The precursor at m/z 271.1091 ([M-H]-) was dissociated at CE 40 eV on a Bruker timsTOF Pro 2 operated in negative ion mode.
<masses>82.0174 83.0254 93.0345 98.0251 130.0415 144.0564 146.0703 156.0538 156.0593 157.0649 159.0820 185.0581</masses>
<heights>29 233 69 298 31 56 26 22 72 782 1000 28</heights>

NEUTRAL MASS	272.1161
FORMULA	C15H16N2O3
PRECURSOR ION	C15H15N2O3-
SMILES	C(C(=O)Nc1cnoc1)C(c1ccc(O)cc1)C1CC1
